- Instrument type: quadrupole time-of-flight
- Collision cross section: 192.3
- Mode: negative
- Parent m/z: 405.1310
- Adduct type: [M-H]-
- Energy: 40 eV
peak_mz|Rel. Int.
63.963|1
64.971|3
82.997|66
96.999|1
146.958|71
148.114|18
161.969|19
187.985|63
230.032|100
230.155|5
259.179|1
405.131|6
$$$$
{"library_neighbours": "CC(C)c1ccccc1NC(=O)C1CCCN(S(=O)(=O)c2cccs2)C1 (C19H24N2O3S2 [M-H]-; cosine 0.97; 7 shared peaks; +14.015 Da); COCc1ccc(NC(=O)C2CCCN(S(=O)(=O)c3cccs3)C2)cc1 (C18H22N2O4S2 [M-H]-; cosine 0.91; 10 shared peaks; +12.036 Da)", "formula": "C20H26N2O3S2", "fragments": "230.032 C9H12NO2S2-, 146.958 C4H3O2S2-, 82.997 C4H3S-", "rdbe": "9", "smiles": "CC(CC)c1ccccc1NC(=O)C1CCCN(S(=O)(=O)c2cccs2)C1"}
